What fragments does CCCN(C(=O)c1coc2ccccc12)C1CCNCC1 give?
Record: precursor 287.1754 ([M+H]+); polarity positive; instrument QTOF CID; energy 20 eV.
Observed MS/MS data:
strong (>30%): 84.081 [C5H10N+] 204.102 [C12H14NO2+] 287.176 [C17H23N2O2+]
medium (5-30%): 145.029 [C9H5O2+]
Ion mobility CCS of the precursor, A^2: 170.6
